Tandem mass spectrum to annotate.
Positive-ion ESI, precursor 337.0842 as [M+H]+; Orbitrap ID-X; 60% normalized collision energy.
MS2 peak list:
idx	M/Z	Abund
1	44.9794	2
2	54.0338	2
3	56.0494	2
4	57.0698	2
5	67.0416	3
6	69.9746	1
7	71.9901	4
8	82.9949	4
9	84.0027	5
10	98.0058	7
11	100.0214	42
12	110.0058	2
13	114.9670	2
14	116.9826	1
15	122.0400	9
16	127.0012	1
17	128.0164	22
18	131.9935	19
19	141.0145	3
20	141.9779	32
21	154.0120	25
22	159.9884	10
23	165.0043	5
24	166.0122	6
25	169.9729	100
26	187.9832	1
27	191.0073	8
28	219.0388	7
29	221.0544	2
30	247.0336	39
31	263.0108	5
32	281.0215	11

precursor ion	C16H18FN2OS2+
diagnostic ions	57.0698 = butyl cation
formula	C16H17FN2OS2
smiles	CCC(C)Sc1nc2c(c(=O)n1-c1ccc(F)cc1)SCC2
